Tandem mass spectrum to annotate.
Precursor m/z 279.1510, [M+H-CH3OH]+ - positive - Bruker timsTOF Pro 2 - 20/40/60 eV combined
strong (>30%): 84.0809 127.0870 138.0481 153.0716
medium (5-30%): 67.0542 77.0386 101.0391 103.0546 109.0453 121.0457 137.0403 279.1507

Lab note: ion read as [M+H-CH3OH]+, so M = 279.1510 + 31.0189 = 310.1699 Da.
How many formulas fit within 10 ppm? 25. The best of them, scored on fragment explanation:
C16H23FN2O3 +2.2 ppm, 100%
C19H22N2O2 +5.8 ppm, 90%
C9H20F2N8O2 +7.1 ppm, 88%
With C16H23FN2O3, the peak at m/z 109.0453 becomes C7H6F+; with C19H22N2O2 it stays unassigned.
Result: C16H23FN2O3 explains the most MS/MS signal at +2.2 ppm, RDBE 6.
Peak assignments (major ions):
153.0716 C9H10FO+, loss of C6H10N2O
138.0481 C8H7FO+, loss of C7H13N2O
127.0870 C6H11N2O+, loss of C9H9FO
109.0453 C7H6F+, loss of C8H14N2O2; fluorobenzyl
84.0809 C5H10N+, loss of C10H10FNO2
Interpreted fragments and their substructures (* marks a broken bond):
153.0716 *C(C)c1ccc(F)c(OC)c1
127.0870 *NC(=O)NCC1(*)CCC1
84.0809 *NCC1(*)CCC1
The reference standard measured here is 1-[1-(4-fluoro-3-methoxyphenyl)ethyl]-3-[(1-methoxycyclobutyl)methyl]urea, C16H23FN2O3, COc1cc(C(C)NC(=O)NCC2(OC)CCC2)ccc1F.
